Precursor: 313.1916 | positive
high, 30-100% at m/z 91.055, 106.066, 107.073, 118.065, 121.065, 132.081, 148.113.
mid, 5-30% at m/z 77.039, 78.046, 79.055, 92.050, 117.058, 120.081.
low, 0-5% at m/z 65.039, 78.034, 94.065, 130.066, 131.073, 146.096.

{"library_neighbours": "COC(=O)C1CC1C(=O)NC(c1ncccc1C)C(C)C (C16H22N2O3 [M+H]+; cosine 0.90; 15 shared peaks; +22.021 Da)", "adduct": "[M+H]+", "neutral_mass": "312.1838", "candidate_formulas": "C14H27F3N2S (-1.2 ppm), C19H24N2O2 (+1.7 ppm), C14H25ClN6 (+4.5 ppm), C13H26F2N2O4 (-5.6 ppm); 26 CHNOPSFCl formulas within 10 ppm", "formula": "C19H24N2O2", "fragments": "148.113 C10H14N+; 132.081 C9H10N+; 118.065 C8H8N+; 107.073 C7H9N+; 106.066 C7H8N+", "diagnostic_ions": "91.055 = benzyl/tropylium, 77.039 = phenyl", "rdbe": "9", "smiles": "COc1cccc(CC(=O)NC(c2ncccc2C)C(C)C)c1", "instrument": "Bruker timsTOF Pro 2", "collision_energy": "60 eV", "ccs": "176.3"}
